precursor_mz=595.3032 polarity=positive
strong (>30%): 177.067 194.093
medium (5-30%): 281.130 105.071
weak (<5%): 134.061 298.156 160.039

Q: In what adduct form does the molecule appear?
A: [2M+H]+
Q: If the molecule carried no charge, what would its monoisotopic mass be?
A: 297.1477
Q: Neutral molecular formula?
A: C17H19N3O2
Q: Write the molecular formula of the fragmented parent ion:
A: C34H39N6O4+
Q: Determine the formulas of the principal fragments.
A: 281.130 C17H17N2O2+, 194.093 C9H12N3O2+, 177.067 C9H9N2O2+, 105.071 C8H9+
Q: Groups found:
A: amide; urea; benzene ring
Q: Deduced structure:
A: CC(NC(=O)NCc1cccc(C(N)=O)c1)c1ccccc1
Q: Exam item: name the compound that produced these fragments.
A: 3-({[(1-phenylethyl)carbamoyl]amino}methyl)benzamide
Q: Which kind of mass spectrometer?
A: Bruker timsTOF Pro 2
Q: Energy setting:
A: 40 eV
Q: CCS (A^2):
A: 228.2
